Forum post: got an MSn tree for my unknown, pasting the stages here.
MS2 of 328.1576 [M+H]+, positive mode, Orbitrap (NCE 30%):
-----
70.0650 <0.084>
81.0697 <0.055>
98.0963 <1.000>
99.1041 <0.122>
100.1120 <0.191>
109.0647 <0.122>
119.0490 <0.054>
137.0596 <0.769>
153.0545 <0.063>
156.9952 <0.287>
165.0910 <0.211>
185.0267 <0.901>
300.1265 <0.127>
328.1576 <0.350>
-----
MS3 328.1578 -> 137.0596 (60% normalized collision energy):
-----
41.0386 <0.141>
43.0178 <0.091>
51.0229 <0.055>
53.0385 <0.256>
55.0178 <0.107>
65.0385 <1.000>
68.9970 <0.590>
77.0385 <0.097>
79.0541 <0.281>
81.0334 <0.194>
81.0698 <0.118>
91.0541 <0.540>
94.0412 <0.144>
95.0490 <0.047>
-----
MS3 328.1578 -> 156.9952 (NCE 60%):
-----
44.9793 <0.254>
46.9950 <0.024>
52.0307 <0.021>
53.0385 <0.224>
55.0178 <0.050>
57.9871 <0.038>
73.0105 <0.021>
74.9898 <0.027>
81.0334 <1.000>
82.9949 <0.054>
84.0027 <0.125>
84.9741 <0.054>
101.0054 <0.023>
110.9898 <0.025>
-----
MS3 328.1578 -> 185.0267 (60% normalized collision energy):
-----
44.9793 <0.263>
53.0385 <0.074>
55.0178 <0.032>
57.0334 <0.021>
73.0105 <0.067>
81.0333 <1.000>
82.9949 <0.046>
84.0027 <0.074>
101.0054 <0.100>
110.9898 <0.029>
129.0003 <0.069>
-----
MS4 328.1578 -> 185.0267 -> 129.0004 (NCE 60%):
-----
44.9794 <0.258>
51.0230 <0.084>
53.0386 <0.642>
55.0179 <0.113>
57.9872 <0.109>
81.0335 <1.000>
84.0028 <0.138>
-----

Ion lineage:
C16H26NO4S+ -(C8H17NO2S)-> C8H9O2+
C16H26NO4S+ -(C8H17NO)-> C8H9O3S+ -(C3H4O)-> C5H5O2S+
1. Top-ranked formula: C16H25NO4S
2. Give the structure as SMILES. CCOc1ccc(OCC)c(S(=O)(=O)N2CCCCCC2)c1
